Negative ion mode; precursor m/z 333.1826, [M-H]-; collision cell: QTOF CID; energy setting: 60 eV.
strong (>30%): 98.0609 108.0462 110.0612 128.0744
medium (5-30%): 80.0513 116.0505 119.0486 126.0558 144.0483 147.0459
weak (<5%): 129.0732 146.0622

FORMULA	C18H26N2O4
PRECURSOR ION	C18H25N2O4-
FRAGMENTS	110.0612 C6H8NO-; 108.0462 C6H6NO-; 98.0609 C5H8NO-
NAME	4-{[3-(2-ethoxyphenyl)propanamido]methyl}oxane-4-carboxamide
SMILES	C1COCCC1(CNC(=O)CCc1ccccc1OCC)C(N)=O
